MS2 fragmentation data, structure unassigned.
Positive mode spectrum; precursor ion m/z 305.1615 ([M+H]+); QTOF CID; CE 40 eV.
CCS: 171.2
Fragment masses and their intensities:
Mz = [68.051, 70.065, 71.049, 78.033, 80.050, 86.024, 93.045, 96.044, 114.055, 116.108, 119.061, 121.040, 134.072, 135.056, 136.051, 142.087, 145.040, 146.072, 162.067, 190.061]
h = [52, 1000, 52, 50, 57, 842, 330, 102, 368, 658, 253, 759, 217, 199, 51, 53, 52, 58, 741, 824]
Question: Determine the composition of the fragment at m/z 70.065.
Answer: C4H8N+
Question: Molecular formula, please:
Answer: C15H20N4O3
Question: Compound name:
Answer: (3S)-3-ethoxy-N-[3-(furan-2-yl)-1-methyl-1H-pyrazol-4-yl]pyrrolidine-1-carboxamide
Question: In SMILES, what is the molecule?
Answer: CCOC1CCN(C(=O)Nc2cn(C)nc2-c2ccco2)C1
